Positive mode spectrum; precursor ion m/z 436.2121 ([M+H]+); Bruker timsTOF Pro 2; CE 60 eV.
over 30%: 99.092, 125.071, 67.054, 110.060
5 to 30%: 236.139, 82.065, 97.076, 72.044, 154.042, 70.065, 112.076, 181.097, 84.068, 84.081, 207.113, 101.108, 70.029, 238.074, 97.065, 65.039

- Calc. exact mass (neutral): 435.2037
- Can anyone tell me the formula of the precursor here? C21H31ClN5O3+
- Major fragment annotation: 125.071 C6H9N2O+; 99.092 C5H11N2+; 67.054 C5H7+
- Determine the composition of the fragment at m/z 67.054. C5H7+
- what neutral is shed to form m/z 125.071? C15H22ClN3O2
- Deduce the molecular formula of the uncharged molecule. C21H30ClN5O3
- Index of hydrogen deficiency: 9
- Identify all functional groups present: amide, tertiary amine, urea, benzene ring, piperidine, piperazine, aryl chloride
- Top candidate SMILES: CN(C)C(=O)N1CCC(C(=O)N2CCN(CC(=O)Nc3ccc(Cl)cc3)CC2)CC1
